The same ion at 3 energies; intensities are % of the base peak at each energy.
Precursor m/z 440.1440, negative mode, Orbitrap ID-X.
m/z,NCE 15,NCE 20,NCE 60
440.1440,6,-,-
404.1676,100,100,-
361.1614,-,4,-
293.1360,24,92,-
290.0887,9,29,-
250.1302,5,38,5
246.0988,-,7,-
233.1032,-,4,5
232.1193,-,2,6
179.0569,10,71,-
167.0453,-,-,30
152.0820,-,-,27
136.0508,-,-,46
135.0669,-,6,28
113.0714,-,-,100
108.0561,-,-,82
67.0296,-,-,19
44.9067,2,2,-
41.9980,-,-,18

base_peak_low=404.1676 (C17H22N7O5-); base_peak_high=113.0714 (C5H9N2O-)
Ion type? [M+Cl]-. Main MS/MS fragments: 404.1676 C17H22N7O5-, 293.1360 C12H17N6O3-, 290.0887 C12H12N5O4-, 250.1302 C11H16N5O2-, 179.0569 C7H7N4O2-, 152.0820 C7H10N3O-, 136.0508 C6H6N3O-, 113.0714 C5H9N2O-. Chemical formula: C17H23N7O5. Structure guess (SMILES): CN1C(=O)CC(C(=O)NC(Cc2cnc[nH]2)C(=O)N2CCCC2C(N)=O)NC1=O. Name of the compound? Taltirelin.
